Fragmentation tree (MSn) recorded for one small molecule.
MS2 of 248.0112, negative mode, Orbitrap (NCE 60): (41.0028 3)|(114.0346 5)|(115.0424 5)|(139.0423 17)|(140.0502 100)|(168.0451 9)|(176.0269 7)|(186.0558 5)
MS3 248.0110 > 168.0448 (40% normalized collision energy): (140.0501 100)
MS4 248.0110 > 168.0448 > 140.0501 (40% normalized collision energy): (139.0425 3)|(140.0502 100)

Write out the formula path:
C12H7ClNO3- -(CHClO2)-> C11H6NO- -(CO)-> C10H6N-
1. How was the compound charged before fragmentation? [M-H]-
2. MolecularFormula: C12H8ClNO3
3. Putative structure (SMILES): c1ccc(Cl)cc1-n1cc(C(=O)O)ccc1=O
